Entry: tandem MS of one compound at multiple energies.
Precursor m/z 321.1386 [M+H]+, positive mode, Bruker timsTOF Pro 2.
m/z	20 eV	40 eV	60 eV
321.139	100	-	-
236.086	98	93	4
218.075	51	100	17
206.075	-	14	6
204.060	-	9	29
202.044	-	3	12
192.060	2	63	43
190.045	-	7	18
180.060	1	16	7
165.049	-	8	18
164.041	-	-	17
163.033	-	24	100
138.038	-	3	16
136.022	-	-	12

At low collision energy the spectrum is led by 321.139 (C15H21N4O2S+); at high energy, 163.033 (C8H7N2S+) takes over.
Question: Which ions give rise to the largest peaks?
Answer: 236.086 C11H14N3OS+, 218.075 C11H12N3S+, 206.075 C10H12N3S+, 204.060 C10H10N3S+, 202.044 C10H8N3S+, 192.060 C9H10N3S+, 190.045 C9H8N3S+, 180.060 C8H10N3S+
Question: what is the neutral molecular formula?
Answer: C15H20N4O2S
Question: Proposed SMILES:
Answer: Cc1sc2ncnc(N3CC(OC(=O)NC(C)C)C3)c2c1C
Question: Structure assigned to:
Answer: 1-{5,6-dimethylthieno[2,3-d]pyrimidin-4-yl}azetidin-3-yl N-(propan-2-yl)carbamate
